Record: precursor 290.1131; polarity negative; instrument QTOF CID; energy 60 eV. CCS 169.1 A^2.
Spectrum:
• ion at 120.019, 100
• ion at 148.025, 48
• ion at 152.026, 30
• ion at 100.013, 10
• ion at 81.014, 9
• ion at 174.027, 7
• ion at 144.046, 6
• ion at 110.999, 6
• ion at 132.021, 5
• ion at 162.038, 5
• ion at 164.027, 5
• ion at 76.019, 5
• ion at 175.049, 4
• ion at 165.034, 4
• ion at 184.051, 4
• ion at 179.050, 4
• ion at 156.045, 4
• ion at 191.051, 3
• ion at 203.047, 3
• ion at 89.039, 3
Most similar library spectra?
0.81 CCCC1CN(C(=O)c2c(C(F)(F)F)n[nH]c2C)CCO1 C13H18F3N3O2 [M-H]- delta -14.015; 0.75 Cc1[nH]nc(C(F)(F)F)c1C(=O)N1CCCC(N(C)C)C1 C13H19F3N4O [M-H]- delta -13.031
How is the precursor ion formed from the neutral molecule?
[M-H]-
Formula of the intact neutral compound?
C12H16F3N3O2
Total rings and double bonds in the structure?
5
Elucidated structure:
Cc1[nH]nc(C(F)(F)F)c1C(=O)N1CCCOC(C)C1
